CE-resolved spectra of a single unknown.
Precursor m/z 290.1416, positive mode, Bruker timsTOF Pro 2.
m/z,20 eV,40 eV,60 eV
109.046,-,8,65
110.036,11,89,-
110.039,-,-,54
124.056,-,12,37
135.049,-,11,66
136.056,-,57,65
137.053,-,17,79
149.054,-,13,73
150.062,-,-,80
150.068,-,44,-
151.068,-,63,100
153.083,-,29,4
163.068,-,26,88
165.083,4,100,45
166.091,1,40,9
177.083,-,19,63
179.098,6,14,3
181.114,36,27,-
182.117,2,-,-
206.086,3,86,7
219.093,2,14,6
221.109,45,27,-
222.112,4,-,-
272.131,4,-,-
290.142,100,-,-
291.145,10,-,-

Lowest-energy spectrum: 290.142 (C14H17FN5O+) on top. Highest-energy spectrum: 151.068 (C8H8FN2+) on top.
Q: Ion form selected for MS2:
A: [M+H]+
Q: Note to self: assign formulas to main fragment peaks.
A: 221.109 C12H14FN2O+, 219.093 C12H12FN2O+, 206.086 C9H9FN5+, 181.114 C10H14FN2+, 179.098 C10H12FN2+, 177.083 C10H10FN2+, 166.091 C9H11FN2+, 165.083 C9H10FN2+
Q: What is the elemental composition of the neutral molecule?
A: C14H16FN5O
Q: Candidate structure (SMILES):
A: CN1CCCN(C(=O)Cn2cncn2)c2ccc(F)cc21
